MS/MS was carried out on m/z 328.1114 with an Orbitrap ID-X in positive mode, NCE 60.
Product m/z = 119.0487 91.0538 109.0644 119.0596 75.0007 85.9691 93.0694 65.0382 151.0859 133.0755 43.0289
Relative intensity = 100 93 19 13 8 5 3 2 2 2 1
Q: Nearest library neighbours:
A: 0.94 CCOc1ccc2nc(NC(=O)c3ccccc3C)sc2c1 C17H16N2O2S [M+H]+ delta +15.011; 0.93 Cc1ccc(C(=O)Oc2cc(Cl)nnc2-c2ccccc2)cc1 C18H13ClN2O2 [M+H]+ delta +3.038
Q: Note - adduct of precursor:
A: [M+H]+
Q: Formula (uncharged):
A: C17H17N3O2S
Q: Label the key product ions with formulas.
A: 119.0487 C8H7O+, 91.0538 C7H7+, 75.0007 CH3N2S+
Q: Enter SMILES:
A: Cc1cccc(C(=O)NC(=S)NNC(=O)Cc2ccccc2)c1
